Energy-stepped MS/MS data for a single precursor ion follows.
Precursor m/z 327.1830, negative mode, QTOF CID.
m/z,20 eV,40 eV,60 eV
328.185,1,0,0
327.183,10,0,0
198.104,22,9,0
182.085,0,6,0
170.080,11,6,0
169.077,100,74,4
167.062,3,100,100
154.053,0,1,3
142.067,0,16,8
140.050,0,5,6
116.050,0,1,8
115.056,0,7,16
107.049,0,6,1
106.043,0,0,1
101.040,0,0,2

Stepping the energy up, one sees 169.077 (C11H9N2-) lose its lead to 167.062 (C11H7N2-).
1. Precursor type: [M-H]-
2. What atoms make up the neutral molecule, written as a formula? C18H24N4O2
3. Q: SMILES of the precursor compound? CCC(COC)NC(=O)N1CCc2[nH]cnc2C1c1ccccc1
4. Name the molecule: N-(1-methoxybutan-2-yl)-4-phenyl-1H,4H,5H,6H,7H-imidazo[4,5-c]pyridine-5-carboxamide
